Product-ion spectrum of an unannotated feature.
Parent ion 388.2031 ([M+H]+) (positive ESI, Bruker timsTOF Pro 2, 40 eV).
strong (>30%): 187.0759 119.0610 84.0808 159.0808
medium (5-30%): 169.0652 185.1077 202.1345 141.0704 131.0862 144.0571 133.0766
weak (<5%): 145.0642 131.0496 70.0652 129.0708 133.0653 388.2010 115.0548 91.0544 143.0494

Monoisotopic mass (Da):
387.1947
Which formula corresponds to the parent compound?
C24H25N3O2
Compound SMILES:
O=C(C1CC12CCOc1ccccc12)N1CCCCC1c1nc2ccccc2[nH]1
